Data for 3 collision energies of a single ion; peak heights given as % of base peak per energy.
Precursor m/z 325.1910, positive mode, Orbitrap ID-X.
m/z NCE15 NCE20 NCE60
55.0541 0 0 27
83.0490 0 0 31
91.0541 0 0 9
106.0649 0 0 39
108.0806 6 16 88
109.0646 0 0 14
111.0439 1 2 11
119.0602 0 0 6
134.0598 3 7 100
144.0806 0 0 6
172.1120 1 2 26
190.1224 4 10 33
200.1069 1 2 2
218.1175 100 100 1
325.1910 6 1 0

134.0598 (C8H8NO+) becomes the base peak at high energy, while 218.1175 (C13H16NO2+) holds that role at low energy.
Question: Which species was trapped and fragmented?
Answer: [M+H]+
Question: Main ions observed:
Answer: 218.1175 C13H16NO2+, 190.1224 C12H16NO+, 172.1120 C12H14N+, 134.0598 C8H8NO+, 111.0439 C6H7O2+, 108.0806 C7H10N+, 106.0649 C7H8N+, 83.0490 C5H7O+
Question: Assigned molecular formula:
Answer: C20H24N2O2
Question: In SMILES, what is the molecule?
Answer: Cc1cccc(NC(=O)CCCCC(=O)Nc2cccc(C)c2)c1
